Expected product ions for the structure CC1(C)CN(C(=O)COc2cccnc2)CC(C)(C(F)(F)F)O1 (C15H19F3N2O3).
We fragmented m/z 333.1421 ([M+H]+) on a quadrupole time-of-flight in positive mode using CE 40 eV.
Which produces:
MAJOR (30-100%): 210.1105, 136.0397. MODERATE (5-30%): 196.0949, 333.1424, 198.1105, 138.0529, 108.0447, 152.0684. MINOR (0-5%): 176.0886, 180.0998, 96.0452, 126.0528, 238.1053, 168.0632.
